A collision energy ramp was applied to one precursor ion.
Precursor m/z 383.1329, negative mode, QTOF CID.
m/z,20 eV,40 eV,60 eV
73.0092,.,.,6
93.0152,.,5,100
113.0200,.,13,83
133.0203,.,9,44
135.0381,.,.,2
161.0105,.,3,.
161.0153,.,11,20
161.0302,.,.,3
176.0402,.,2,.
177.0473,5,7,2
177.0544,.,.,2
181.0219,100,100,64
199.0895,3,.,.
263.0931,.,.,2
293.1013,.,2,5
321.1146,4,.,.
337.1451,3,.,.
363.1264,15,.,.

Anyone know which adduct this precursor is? [M-H]-. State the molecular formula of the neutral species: C20H18F2N4O2. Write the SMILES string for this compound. CC(=O)Nc1cccc2c1CCN(Cc1noc(-c3ccc(F)cc3F)n1)C2.
